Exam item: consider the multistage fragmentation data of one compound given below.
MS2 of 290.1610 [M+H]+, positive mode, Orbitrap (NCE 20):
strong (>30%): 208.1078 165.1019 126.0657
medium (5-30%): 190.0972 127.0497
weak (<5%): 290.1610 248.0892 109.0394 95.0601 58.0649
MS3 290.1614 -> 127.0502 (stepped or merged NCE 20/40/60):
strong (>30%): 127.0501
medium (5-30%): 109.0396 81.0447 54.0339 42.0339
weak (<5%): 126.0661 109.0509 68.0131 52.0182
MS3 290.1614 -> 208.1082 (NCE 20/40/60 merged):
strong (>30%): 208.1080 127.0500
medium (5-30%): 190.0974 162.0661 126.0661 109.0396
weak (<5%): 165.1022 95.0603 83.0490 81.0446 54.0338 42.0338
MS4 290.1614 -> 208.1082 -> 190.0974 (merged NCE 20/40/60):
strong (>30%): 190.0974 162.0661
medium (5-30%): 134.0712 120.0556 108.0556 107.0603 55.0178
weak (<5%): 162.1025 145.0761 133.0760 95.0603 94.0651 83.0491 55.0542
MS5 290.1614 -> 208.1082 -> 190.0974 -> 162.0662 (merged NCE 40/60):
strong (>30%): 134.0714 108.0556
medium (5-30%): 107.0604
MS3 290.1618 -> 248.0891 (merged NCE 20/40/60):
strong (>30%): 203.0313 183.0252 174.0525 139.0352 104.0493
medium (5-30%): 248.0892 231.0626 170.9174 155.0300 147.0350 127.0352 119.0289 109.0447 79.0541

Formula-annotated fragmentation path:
C14H20N5O2+ -(C4H6N2)-> C10H14N3O2+ -(H2O)-> C10H12N3O+ -(C2H4)-> C8H8N3O+
- Best-fit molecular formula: C14H19N5O2
- Annotation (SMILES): Cn1cnc(C(=O)NCC2(c3cnn(C)c3)CCCO2)c1
